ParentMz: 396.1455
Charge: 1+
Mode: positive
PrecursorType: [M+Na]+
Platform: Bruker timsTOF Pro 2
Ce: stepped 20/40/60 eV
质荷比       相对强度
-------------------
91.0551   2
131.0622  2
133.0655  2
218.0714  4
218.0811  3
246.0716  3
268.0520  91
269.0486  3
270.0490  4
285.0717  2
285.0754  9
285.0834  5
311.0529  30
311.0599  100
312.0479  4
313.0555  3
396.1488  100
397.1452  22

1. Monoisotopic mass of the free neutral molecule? 373.1572
2. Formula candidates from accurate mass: C18H23N5O2S (-2.6 ppm), C16H17F2N9 (-3.3 ppm), C15H25Cl2N7 (+3.8 ppm), C13H21ClFN9O (+5.7 ppm), C11H25F2N7OS2 (+8.8 ppm); 73 CHNOPSFCl formulas within 10 ppm
3. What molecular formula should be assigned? C18H23N5O2S
4. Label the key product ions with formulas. 311.0599 C15H11N4O2S+; 269.0486 C13H9N4OS+; 268.0520 C12H11N3NaOS+; 246.0716 C12H12N3OS+
5. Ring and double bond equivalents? 10
6. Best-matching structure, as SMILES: CCc1ccc(-c2nnc(SCC(=O)NC(=O)NC3CCCC3)[nH]2)cc1
